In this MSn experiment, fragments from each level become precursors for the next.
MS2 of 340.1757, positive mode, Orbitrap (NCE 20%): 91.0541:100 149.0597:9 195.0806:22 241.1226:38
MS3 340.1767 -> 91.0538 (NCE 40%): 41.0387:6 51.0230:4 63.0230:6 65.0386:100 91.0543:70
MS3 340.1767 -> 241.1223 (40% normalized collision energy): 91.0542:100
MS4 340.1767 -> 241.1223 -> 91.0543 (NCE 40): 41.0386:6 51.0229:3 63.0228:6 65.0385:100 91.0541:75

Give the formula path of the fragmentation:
C18H22N5O2+ -(C11H15N5O2)-> C7H7+
C18H22N5O2+ -(C2H5N5)-> C16H17O2+ -(C9H10O2)-> C7H7+
{"adduct": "[M+H]+", "formula": "C18H21N5O2", "smiles": "CCOc1cc(CNc2nnnn2C)ccc1OCc1ccccc1", "name": "N-[4-(benzyloxy)-3-ethoxybenzyl]-1-methyl-1H-tetrazol-5-amine"}
